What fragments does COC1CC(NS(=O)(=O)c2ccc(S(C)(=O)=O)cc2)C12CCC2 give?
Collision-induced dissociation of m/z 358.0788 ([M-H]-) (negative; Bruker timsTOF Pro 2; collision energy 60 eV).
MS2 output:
78.9852	23	CH3O2S-
90.0469	16	C7H6-
92.0260	10	C6H4O-
102.0342	12
108.0208	13
117.0213	11
139.9933	57	C6H4O2S-
154.0089	27	C7H6O2S-
155.0165	100	C7H7O2S-
155.9884	20	C6H4O3S-
166.0079	11	C8H6O2S-
171.0119	33	C7H7O3S-
